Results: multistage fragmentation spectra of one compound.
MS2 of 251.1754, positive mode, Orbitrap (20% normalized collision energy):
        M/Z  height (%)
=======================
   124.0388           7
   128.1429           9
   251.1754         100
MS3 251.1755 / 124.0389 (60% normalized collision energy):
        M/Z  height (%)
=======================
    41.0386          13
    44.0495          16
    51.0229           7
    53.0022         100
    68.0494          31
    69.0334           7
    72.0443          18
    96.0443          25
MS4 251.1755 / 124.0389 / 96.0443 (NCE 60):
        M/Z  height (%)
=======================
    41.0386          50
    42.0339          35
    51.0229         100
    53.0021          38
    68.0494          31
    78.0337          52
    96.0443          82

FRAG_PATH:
C14H23N2O2+, minus C8H17N gives C6H6NO2+, minus CO gives C5H6NO+
- Which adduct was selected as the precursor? [M+H]+
- What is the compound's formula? C14H22N2O2
- In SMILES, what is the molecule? n1cc(O)cc(C(=O)N(CC(C)C)CC(C)C)c1
